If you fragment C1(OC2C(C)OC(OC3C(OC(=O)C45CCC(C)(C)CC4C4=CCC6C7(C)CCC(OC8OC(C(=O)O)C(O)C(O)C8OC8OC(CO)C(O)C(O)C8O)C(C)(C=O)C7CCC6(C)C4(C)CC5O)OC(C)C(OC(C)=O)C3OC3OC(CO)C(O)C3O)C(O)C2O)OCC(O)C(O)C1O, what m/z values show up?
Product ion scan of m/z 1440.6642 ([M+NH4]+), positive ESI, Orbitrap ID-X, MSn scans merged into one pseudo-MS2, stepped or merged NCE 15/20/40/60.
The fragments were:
- 43.0179	16.1 (C2H3O+)
- 55.0543	10.5 (C4H7+)
- 83.0490	45.8 (C5H7O+)
- 85.0284	11.8 (C4H5O2+)
- 111.0439	50.4
- 129.0549	13.2 (C6H9O3+)
- 171.0649	29.3 (C8H11O4+)
- 189.0758	100.0 (C8H13O5+)
- 317.1232	25.1
- 321.1185	15.9
- 335.1336	48.1
